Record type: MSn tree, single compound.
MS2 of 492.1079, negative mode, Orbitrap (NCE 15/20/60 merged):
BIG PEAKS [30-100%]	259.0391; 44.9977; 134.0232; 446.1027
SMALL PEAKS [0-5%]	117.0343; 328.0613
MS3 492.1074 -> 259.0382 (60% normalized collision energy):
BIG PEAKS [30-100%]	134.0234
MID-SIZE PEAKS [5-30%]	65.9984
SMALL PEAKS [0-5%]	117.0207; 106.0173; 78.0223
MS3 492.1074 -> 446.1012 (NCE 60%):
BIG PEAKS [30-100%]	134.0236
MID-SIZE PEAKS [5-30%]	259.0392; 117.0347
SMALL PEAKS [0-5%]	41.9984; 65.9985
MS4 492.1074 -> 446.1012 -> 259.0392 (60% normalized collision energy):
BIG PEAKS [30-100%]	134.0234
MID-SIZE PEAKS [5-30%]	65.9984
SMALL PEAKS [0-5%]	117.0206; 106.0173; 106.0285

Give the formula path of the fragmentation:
C24H19ClN5O5- -(CH2O2)-> C23H17ClN5O3- -(C11H9NO2)-> C12H8ClN4O-
1. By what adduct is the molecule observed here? [M+HCOO]-
2. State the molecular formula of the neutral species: C23H18ClN5O3
3. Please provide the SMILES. c1nn(CCNC(=O)c2cc3ccccc3o2)c2ncn(Cc3cccc(Cl)c3)c(=O)c12
